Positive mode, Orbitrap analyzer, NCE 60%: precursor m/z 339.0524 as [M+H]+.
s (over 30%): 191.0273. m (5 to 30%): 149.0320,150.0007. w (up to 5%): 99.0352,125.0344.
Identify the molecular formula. C14H9F3N4OS
Structure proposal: Cc1nc2cc(NC(=O)c3nccc(C(F)(F)F)n3)ccc2s1
